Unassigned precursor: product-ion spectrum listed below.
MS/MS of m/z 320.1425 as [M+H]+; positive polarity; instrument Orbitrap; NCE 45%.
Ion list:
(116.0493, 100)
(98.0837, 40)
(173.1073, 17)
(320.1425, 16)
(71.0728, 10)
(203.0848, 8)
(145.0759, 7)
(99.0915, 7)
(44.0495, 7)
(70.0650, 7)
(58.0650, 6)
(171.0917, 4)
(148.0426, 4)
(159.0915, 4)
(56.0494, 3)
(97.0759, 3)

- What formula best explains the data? C16H21N3O2S
- Propose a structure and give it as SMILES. N#Cc1cccc(CN2CCCN(S(=O)(=O)C3CC3)CC2)c1
